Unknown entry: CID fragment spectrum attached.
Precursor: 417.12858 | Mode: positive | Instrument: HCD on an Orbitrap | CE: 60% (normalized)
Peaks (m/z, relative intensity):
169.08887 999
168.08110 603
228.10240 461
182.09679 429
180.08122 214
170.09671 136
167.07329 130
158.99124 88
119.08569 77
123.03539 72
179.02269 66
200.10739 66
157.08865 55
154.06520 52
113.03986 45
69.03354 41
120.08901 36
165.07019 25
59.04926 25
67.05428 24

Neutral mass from [M+H]+: 417.12858 - 1.0073 = 416.1213 Da.
Neutral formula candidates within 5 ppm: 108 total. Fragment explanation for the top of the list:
C14H21FN8O2S2 0.0 ppm, 100%
C10H17F4N10O2P +0.8 ppm, 100%
C18H22F2N2O5S -1.1 ppm, 100%
C21H21FN2O4S +1.7 ppm, 98%
Candidates C21H21FN2O4S and C14H21FN8O2S2 share identical fragment coverage; final call C21H21FN2O4S (+1.7 ppm, RDBE 12).
Key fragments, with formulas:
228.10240 C14H14NO2+, loss of C7H8FNO2S
200.10739 C13H14NO+, loss of C8H8FNO3S
182.09679 C13H12N+, loss of C8H10FNO4S
180.08122 C13H10N+, loss of C8H12FNO4S
170.09671 C12H12N+, loss of C9H10FNO4S
168.08110 C12H10N+, loss of C9H12FNO4S
158.99124 C6H4FO2S+, loss of C15H18N2O2
157.08865 C11H11N+, loss of C10H11FNO4S
154.06520 C11H8N+, loss of C10H14FNO4S
Fragment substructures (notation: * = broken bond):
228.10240 *C1CCc2c(c3ccccc3n2CC(=O)O)C1
182.09679 *Cn1c2c(c3ccccc31)CC(*)CC2
180.08122 *Cn1c2c(c3ccccc31)CC(*)CC2
170.09671 *C1CCc2c(c3ccccc3n2*)C1
Note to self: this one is CN(C1CCc2c(c3ccccc3n2CC(=O)O)C1)S(=O)(=O)c1ccc(F)cc1, C21H21FN2O4S.
Assigned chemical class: Organoheterocyclic compounds > Indoles and derivatives > Carbazoles
